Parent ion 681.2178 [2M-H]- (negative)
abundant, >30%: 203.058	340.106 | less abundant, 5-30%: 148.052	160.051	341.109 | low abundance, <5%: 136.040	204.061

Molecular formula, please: C16H15N5O4
Any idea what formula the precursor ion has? C32H29N10O8-
Write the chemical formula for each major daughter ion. 203.058 C9H7N4O2-; 160.051 C8H6N3O-; 148.052 C7H6N3O-; 136.040 C7H6NO2-
Does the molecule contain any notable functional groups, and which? amide, nitro, benzene ring, furan
What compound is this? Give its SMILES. Cc1cc([N+](=O)[O-])ccc1C(=O)NCCc1nnc(-c2ccco2)[nH]1
Which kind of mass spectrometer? Bruker timsTOF Pro 2
Energy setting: 60 eV
Collision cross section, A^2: 250.2
